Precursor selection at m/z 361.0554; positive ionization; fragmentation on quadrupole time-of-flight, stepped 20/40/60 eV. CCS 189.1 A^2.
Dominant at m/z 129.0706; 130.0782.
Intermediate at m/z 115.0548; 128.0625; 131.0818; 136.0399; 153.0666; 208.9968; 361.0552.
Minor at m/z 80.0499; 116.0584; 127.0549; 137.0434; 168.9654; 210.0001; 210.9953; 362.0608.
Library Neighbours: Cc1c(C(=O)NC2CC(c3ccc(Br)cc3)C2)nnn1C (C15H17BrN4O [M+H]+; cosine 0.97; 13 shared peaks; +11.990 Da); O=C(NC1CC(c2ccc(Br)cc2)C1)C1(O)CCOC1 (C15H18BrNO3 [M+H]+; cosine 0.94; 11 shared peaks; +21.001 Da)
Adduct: [M+H]+
Formula: C17H17BrN2O2
Smiles: O=C(NC1CC(c2ccc(Br)cc2)C1)c1coc(C2CC2)n1
